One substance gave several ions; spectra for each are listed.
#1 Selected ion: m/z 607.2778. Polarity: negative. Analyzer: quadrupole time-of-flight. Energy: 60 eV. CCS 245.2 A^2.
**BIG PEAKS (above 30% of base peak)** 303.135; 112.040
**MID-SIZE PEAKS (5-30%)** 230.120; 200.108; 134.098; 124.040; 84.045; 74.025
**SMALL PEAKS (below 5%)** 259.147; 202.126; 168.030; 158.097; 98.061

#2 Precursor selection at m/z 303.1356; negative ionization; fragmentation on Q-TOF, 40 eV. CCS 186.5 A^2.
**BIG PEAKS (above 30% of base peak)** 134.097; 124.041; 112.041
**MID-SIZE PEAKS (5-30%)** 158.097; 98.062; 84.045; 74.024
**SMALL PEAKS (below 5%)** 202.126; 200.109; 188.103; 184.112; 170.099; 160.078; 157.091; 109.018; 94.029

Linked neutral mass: 304.1425 from 607.2778 as [2M-H]-; 304.1429 from 303.1356 as [M-H]-
formula: C16H20N2O4
fragments: from the [2M-H]- precursor, 303.135 C16H19N2O4-; 230.120 C14H16NO2-; 134.098 C9H12N-; 124.040 C6H6NO2-; 112.040 C5H6NO2-
smiles: Cc1cc(C)c(N2CC(C(=O)NCC(=O)O)CC2=O)c(C)c1
